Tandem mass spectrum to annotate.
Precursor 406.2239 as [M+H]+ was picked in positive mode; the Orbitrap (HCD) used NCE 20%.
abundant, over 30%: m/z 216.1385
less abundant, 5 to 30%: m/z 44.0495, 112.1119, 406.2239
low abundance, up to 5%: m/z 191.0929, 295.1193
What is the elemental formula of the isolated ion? C23H28N5O2+. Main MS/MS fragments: 216.1385 C14H18NO+, 112.1119 C7H14N+, 44.0495 C2H6N+. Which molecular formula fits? C23H27N5O2. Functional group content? amide; tertiary amine; benzene ring; pyridine; piperidine; pyrazole. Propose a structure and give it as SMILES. Cc1cc(C(=O)NC2CC3(CCN(C)CC3)Oc3ccccc32)c2c(C)[nH]nc2n1.
